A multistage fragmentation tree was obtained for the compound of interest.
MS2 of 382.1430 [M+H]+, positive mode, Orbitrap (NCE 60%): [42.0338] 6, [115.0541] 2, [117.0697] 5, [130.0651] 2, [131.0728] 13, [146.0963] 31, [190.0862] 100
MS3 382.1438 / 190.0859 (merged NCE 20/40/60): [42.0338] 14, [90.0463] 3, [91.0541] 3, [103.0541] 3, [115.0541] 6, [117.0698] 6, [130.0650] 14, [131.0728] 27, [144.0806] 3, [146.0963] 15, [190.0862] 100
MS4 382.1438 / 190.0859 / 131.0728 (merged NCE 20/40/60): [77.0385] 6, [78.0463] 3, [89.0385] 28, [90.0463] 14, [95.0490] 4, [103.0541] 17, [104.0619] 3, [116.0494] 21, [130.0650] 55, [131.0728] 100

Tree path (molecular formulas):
C17H24N3O5S+, minus C6H12N2O3S gives C11H12NO2+, minus C2H3O2 gives C9H9N+
Which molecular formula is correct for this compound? C17H23N3O5S
Translate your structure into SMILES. COC(=O)N1CCc2ccccc2C1C(=O)N1CCN(S(C)(=O)=O)CC1
